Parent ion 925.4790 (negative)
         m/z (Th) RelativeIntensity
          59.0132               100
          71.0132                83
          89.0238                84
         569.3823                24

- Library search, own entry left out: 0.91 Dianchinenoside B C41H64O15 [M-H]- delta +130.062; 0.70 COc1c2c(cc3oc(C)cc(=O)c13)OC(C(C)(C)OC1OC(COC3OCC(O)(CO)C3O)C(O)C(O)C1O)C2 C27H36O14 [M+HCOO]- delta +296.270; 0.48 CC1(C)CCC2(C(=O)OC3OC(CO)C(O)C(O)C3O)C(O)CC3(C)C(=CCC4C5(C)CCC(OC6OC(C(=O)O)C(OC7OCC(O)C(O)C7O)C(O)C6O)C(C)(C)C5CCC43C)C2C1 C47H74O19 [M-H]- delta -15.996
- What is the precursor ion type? [M-H]-
- What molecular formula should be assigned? C47H74O18
- Assigned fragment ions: 89.0238 C3H5O3-, 71.0132 C3H3O2-, 59.0132 C2H3O2-
- Can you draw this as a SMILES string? CC1(C)CCC2(C(=O)O)CCC3(C)C(=CCC4C5(C)CCC(OC6OC(C(=O)OC7OC(CO)C(O)C(O)C7O)C(OC7OC(CO)C(O)C7O)C(O)C6O)C(C)(C)C5CCC43C)C2C1
- Compound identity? Chikusetsusaponin-Ib
- Instrument: Orbitrap ID-X
- Energy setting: merged NCE 20/45/60
